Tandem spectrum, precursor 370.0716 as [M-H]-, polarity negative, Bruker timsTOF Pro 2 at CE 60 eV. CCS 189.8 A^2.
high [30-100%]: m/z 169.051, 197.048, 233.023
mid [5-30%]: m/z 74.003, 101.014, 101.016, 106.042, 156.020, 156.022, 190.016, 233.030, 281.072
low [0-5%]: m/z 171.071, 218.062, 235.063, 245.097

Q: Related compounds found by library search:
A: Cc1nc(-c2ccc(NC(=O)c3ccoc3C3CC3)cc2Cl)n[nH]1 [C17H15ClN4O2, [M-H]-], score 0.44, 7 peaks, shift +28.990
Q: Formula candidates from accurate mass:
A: C17H14ClN5O3 (+1.0 ppm), C16H14N5O4P (+1.4 ppm), C12H15Cl2N9O (+3.3 ppm), C10H10F5N7O3 (+6.3 ppm), C16H11F2N7S (+6.5 ppm); 134 CHNOPSFCl formulas within 10 ppm
Q: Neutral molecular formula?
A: C17H14ClN5O3
Q: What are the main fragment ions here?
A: 233.023 C10H6ClN4O-; 197.048 C10H5N4O-; 190.016 C9H5ClN3-; 169.051 C9H5N4-; 156.022 C7H7ClNO-; 74.003 C5N-
Q: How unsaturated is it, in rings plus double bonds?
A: 13
Q: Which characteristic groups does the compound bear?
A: amide; nitro; benzene ring; aryl chloride
Q: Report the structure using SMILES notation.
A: c1(C)nc(-c2ccc(NC(=O)c3cc([N+](=O)[O-])ccc3C)cc2Cl)n[nH]1
